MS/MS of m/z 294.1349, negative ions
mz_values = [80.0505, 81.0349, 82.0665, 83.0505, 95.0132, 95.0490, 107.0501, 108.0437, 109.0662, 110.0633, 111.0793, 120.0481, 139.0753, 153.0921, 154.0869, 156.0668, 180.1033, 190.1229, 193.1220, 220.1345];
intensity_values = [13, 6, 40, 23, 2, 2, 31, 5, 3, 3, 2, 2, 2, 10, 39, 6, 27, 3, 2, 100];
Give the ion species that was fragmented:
[M-H]-
neutral_monoisotopic_mass:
295.1420
Empirical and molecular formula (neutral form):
C15H21NO5
Rings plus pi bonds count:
6
Output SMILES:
O=C(C1OCC2CCCC21)N1CC2COCC2(C(=O)O)C1
MS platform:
Bruker timsTOF Pro 2
CE:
60 eV
CCS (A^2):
170.7
